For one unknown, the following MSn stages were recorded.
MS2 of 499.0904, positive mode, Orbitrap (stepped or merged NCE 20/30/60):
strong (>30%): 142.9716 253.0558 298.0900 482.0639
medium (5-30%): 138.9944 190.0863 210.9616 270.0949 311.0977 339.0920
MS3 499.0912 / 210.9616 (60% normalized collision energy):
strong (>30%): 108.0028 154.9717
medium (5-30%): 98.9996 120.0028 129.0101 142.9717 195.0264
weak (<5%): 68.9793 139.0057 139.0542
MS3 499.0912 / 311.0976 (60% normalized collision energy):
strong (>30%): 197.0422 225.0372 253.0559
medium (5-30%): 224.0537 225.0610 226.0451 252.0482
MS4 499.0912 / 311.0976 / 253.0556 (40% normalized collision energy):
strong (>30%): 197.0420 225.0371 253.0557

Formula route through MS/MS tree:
C25H24ClN2O3S2+, minus C16H20N2OS gives C9H4ClO2S+
Question: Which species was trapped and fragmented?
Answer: [M+H]+
Question: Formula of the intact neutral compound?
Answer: C25H23ClN2O3S2
Question: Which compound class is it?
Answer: Oxazinanes / Morpholines
Question: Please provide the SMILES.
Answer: O=C1NC(c2ccc(N3CCOCC3)cc2)(c2ccsc2)CC(O)=C1Sc1ccccc1Cl
Question: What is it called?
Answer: GNE-140
